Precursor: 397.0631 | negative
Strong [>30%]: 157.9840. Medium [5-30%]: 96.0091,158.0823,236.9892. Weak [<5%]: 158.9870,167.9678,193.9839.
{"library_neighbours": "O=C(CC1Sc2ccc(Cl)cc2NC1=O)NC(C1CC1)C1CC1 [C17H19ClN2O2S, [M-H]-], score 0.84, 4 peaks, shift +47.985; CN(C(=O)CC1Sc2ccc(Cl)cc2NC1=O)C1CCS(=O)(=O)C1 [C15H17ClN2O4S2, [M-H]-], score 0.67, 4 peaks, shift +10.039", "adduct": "[M-H]-", "formula": "C17H19ClN2O5S", "fragments": "158.0823 C7H12NO3-; 157.9840 C6H5ClNS-; 96.0091 C4H2NO2-", "smiles": "O=C(CC1Sc2ccc(Cl)cc2NC1=O)NCC1(C(=O)O)CCOCC1", "name": "4-{[2-(6-chloro-3-oxo-3,4-dihydro-2H-1,4-benzothiazin-2-yl)acetamido]methyl}oxane-4-carboxylic acid", "instrument": "Bruker timsTOF Pro 2", "collision_energy": "40 eV", "ccs": "183.6"}
